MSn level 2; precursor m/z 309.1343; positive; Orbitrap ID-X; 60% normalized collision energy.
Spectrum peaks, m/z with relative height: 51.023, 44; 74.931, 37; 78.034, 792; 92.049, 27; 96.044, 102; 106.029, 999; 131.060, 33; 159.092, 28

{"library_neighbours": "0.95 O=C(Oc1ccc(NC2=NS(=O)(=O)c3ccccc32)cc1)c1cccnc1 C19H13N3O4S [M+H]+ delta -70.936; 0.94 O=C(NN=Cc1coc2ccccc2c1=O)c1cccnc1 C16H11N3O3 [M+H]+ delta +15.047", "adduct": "[M+H]+", "formula": "C17H16N4O2", "precursor_ion": "C17H17N4O2+", "rdbe": "12", "groups": "amide; benzene ring; pyridine; pyrazole", "name": "nifenazone", "smiles": "Cc1c(NC(=O)c2cccnc2)c(=O)n(-c2ccccc2)n1C"}
